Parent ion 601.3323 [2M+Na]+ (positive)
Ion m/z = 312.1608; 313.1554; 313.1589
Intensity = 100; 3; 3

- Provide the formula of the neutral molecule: C15H20FN5
- Molecular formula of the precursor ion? C30H40F2N10Na+
- Instrument: Bruker timsTOF Pro 2
- Collision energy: 20 eV
- Collision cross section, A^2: 238.2
